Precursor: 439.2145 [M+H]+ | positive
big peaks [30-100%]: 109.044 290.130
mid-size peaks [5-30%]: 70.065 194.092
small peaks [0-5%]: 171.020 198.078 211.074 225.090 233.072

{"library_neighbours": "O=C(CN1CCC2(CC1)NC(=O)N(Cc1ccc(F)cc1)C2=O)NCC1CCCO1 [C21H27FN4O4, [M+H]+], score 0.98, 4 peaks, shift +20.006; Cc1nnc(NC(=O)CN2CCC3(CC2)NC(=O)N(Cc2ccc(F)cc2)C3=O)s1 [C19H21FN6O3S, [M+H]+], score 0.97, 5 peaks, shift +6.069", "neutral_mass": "438.2067", "formula": "C24H27FN4O3", "diagnostic_ions": "109.044 = fluorobenzyl", "smiles": "C1CN(CC(=O)NCCc2ccccc2)CCC12NC(=O)N(Cc1ccc(F)cc1)C2=O", "instrument": "Orbitrap ID-X", "collision_energy": "NCE 60%"}
